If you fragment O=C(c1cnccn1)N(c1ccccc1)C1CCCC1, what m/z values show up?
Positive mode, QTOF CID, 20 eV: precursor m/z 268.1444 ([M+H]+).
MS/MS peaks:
200.0823:100[C11H10N3O+] 182.0723:70[C11H8N3+] 107.0249:10[C5H3N2O+] 79.0303:4[C4H3N2+] 268.1449:2[C16H18N3O+]
CCS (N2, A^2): 158.7
